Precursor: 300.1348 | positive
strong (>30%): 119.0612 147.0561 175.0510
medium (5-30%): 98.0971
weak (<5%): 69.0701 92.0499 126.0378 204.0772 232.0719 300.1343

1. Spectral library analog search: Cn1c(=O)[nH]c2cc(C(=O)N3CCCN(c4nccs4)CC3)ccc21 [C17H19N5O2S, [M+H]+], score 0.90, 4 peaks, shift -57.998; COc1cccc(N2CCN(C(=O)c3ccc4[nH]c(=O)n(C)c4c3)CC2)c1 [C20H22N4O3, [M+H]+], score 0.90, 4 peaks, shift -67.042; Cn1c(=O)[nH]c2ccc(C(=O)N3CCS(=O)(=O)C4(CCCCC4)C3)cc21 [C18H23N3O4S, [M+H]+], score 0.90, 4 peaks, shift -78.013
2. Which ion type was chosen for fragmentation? [M+H-NH3]+
3. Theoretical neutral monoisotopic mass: 316.1535
4. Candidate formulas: C16H20N4O3 (+1.7 ppm), C11H21ClN8O (+4.4 ppm), C12H26ClFN2O4 (-7.7 ppm); 36 CHNOPSFCl formulas within 10 ppm
5. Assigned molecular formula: C16H20N4O3
6. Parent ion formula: C16H18N3O3+
7. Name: N-(carbamoylmethyl)-N-cyclopentyl-2-(2-oxo-2,3-dihydro-1H-1,3-benzodiazol-1-yl)acetamide
8. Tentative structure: [nH]1c(=O)n(CC(=O)N(CC(N)=O)C2CCCC2)c2ccccc12
9. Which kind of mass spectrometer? Bruker timsTOF Pro 2
10. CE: 20/40/60 eV combined
11. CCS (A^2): 168.4
